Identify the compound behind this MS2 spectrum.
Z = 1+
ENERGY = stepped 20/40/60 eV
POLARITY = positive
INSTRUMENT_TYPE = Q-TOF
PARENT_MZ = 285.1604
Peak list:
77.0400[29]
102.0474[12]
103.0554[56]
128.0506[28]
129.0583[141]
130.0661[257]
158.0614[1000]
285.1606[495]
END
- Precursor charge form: [M+H]+
- Exact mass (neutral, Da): 284.1525
- Parent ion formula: C17H21N2O2+
- Propose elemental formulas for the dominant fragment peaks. 158.0614 C10H8NO+, 130.0661 C9H8N+, 129.0583 C9H7N+
- m/z 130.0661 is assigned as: C9H8N+
- How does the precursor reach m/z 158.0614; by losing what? C7H13NO
- Key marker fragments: 77.0400 = phenyl
- What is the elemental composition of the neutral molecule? C17H20N2O2
- Sum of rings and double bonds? 9
- Moieties: amide, alcohol, benzene ring, pyridine, piperidine
- Suggested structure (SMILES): CC1CC(CO)CCN1C(=O)c1cccc2ncccc12
- Proper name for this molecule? [(2S,4S)-2-methyl-1-(quinoline-5-carbonyl)piperidin-4-yl]methanol
